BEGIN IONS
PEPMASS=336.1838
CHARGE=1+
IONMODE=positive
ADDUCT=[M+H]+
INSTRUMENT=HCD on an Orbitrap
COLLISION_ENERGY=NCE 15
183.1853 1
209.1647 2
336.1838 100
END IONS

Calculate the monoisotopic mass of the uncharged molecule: 335.1764. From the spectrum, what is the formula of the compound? C18H26ClN3O. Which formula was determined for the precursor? C18H27ClN3O+. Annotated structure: Clc1ccccc1NC(=O)NCC1CCN(C2CCCC2)CC1.
